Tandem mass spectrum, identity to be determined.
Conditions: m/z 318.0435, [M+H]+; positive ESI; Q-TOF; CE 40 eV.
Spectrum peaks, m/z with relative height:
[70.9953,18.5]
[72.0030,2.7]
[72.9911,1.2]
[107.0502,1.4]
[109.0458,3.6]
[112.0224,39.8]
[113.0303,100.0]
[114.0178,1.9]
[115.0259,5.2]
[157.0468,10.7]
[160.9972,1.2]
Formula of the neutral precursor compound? C13H13F2NO2S2. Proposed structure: c1(CS(=O)Cc2cccc(OC(F)F)c2)csc(C)n1. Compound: 4-({[3-(difluoromethoxy)phenyl]methanesulfinyl}methyl)-2-methyl-1,3-thiazole.
